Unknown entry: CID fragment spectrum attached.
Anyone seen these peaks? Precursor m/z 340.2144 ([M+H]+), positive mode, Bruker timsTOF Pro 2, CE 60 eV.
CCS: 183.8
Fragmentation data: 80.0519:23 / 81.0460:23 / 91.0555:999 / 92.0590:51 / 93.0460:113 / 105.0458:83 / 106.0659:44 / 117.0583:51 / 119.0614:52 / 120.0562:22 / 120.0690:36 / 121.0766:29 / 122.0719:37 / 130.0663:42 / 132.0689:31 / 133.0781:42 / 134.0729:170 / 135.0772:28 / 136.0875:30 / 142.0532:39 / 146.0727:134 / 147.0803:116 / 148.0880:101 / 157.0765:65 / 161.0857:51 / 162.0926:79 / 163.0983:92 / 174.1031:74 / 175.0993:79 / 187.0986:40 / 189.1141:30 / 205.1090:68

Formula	C19H25N5O
Groups	amide; secondary amine; aniline nitrogen; benzene ring; pyrrolidine; pyrimidine
Smiles	CNC(=O)c1nc(C)c(C)c(N2CCC(NCc3ccccc3)C2)n1
